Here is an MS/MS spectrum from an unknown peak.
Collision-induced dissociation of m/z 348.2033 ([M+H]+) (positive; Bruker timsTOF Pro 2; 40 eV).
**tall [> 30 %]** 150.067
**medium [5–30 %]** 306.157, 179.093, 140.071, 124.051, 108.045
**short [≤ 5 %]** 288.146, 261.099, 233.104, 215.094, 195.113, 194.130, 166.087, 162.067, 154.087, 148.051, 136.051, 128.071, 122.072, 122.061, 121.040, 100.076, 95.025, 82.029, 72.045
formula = C17H25N5O3
smiles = CC(C)Oc1ccnc(N2CC(N3CC(C(=O)N(C)C)CC3=O)C2)n1
